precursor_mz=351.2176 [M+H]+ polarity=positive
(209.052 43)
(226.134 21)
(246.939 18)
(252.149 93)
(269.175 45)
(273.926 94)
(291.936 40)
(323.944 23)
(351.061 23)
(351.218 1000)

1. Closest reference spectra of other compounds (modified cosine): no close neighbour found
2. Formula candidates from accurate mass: C17H31FO6 (-0.4 ppm), C13H27F5N4O (-0.5 ppm), C21H26N4O (-1.0 ppm), C18H27FN4O2 (-4.2 ppm); 13 CHNOPSFCl formulas within 5 ppm
3. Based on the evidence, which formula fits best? C21H26N4O
4. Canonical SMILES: Cc1ccccc1Nc1nccc(C2CCCN(C(=O)C3CCC3)C2)n1
5. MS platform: Orbitrap ID-X
6. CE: NCE 20
